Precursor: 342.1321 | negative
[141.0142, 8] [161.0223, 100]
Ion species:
[M-H]-
Assigned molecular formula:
C17H20F3NO3
What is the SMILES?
CC1(C)C(NC(=O)COc2ccccc2C(F)(F)F)C2CCOC21
Instrument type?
Bruker timsTOF Pro 2
Which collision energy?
60 eV
Collision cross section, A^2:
176.6
